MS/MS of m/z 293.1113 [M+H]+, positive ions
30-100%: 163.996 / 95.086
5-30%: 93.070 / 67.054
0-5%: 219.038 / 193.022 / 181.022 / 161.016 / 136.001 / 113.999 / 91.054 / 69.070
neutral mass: 292.1035
formula: C12H15F3N2O3
fragments: 163.996 C5HF3NO2+; 95.086 C7H11+; 93.070 C7H9+; 67.054 C5H7+
smiles: n1coc(C(F)(F)F)c1C(=O)NCC1CCC(C)(C)O1
name: N-[(5,5-dimethyloxolan-2-yl)methyl]-5-(trifluoromethyl)-1,3-oxazole-4-carboxamide
instrument: Bruker timsTOF Pro 2
collision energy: 40 eV
ccs: 157.6
